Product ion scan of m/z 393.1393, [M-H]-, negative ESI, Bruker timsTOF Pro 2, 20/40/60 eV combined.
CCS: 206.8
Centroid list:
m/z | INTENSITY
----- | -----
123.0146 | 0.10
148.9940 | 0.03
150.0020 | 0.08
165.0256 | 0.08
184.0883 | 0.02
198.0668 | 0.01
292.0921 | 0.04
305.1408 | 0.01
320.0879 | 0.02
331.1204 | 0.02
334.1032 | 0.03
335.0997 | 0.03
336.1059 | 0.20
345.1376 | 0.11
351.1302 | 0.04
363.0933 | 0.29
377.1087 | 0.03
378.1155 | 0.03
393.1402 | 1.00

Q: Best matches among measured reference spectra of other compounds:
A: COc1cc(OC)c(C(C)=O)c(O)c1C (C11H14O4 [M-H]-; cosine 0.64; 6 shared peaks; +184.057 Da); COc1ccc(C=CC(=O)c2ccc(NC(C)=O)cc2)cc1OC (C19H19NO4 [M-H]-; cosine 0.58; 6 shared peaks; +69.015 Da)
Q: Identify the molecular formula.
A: C21H22N4O2S
Q: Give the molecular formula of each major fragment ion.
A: 378.1155 C20H18N4O2S-; 377.1087 C20H17N4O2S-; 363.0933 C19H15N4O2S-; 351.1302 C19H19N4OS-; 292.0921 C17H14N3S-
Q: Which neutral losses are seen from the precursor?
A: CH3 (a methyl radical) to 378.1155; C2H2O (ketene) to 351.1302
Q: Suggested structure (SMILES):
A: CSc1cc(C(=O)Nc2cc(-c3ccccc3C)nn2C)ccc1NC(C)=O
Q: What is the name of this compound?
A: 4-acetamido-N-[1-methyl-3-(2-methylphenyl)-1H-pyrazol-5-yl]-3-(methylsulfanyl)benzamide
